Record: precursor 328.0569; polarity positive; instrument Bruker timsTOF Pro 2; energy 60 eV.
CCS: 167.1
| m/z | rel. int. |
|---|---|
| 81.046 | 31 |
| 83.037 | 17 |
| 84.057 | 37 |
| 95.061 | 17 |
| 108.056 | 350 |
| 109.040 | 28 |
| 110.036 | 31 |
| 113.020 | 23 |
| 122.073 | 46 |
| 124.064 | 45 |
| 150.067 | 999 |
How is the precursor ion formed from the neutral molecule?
[M+H]+
What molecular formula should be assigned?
C13H11F2N3O3S
Structural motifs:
sulfonamide; benzene ring; pyrimidine; aryl fluoride
Annotation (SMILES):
Cc1cc(=O)n2c(n1)N(S(=O)(=O)c1cc(F)cc(F)c1)CC2
